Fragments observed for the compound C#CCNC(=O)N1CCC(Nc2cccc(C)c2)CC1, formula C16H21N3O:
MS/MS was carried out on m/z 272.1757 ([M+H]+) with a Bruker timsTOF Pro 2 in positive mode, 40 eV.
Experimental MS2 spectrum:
over 30%	189.103 [C11H13N2O+] / 146.097 [C10H12N+] / 118.066 [C8H8N+]
5 to 30%	172.113 [C12H14N+] / 133.089 [C9H11N+] / 132.082 [C9H10N+] / 131.074 [C9H9N+] / 111.056 [C5H7N2O+] / 91.055 [C7H7+] / 84.082 [C5H10N+]
up to 5%	157.089 [C11H11N+] / 144.082 [C10H10N+] / 134.060 [C8H8NO+] / 130.066 [C9H8N+] / 120.082 [C8H10N+] / 108.082 [C7H10N+]
CCS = 164.2
